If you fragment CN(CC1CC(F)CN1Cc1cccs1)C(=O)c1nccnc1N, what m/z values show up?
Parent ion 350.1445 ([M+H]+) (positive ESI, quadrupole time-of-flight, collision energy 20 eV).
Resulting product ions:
strong (>30%): 350.145 [C16H21FN5OS+] 97.011 [C5H5S+] 198.075 [C10H13FNS+]
medium (5-30%): 332.134 [C16H19FN5S+] 223.099 [C10H12FN4O+] 319.102 [C15H16FN4OS+]
weak (<5%): 266.141 [C12H17FN5O+] 165.077 [C7H9N4O+] 252.126 [C11H15FN5O+] 200.071
Ion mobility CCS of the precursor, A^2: 173.1
